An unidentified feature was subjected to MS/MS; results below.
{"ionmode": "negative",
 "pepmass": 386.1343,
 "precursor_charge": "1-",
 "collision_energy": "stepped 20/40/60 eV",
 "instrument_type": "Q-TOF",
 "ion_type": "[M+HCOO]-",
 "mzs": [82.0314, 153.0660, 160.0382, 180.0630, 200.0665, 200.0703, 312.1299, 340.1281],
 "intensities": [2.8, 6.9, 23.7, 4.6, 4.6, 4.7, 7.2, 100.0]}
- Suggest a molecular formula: C16H18F3N3O2
- Compound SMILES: O=C1CCC(C(=O)N2CCN(c3ccc(C(F)(F)F)cc3)CC2)N1
